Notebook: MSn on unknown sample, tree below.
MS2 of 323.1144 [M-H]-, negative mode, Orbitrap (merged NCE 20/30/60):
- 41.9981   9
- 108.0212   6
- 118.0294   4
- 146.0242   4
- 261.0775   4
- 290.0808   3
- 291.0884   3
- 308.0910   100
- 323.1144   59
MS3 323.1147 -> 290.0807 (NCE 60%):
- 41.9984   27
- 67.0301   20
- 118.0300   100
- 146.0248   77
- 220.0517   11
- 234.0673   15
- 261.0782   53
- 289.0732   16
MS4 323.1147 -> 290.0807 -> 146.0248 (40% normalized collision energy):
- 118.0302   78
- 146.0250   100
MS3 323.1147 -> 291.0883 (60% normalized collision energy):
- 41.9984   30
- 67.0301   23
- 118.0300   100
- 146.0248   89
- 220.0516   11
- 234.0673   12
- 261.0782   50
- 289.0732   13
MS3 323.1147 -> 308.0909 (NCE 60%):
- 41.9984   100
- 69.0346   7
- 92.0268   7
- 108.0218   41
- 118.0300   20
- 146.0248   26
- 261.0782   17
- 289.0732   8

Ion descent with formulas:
C17H15N4O3- -(CH5O)-> C16H10N4O2- -(C8H6N3)-> C8H4NO2-
C17H15N4O3- -(CH4O)-> C16H11N4O2-
C17H15N4O3- -(CH3)-> C16H12N4O3-
1. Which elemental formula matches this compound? C17H16N4O3
2. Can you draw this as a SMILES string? c1c(OC)ccc(O)c1C(=O)NCc1ccc(-n2ccnc2)nc1
